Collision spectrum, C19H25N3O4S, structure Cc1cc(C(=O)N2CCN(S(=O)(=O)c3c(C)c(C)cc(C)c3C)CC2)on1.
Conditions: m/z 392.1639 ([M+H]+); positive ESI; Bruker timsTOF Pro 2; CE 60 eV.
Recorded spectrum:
LARGE (30-100%): [133.1018 [C10H13+],105.0704,91.0547]
MEDIUM (5-30%): [117.0705 [C9H9+],118.0780 [C9H10+],115.0549 [C9H7+],77.0384 [C6H5+],131.0863 [C10H11+],79.0543,93.0702,103.0545,84.0683 [C4H8N2+]]
SMALL (0-5%): [107.0866,171.1036,68.0495 [C4H6N+]]
CCS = 192.6
